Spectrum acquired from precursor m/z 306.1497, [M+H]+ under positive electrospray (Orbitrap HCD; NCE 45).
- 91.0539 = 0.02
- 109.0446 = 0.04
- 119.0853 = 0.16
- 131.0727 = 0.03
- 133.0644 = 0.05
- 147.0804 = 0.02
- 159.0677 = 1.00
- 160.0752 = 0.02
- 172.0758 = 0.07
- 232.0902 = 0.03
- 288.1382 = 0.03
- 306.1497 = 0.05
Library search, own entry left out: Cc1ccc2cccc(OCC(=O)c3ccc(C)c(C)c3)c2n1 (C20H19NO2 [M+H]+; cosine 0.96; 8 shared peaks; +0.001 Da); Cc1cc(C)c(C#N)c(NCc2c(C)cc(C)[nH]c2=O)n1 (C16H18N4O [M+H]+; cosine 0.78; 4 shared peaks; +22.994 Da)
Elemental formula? C20H19NO2
Exercise: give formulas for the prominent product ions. 172.0758 C11H10NO+, 159.0677 C10H9NO+, 133.0644 C9H9O+
Q: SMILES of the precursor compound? CCN(C(=O)COc1ccc2ccccc2c1)c1ccccc1
Library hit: N-ethyl-2-(2-naphthyloxy)-N-phenylacetamide
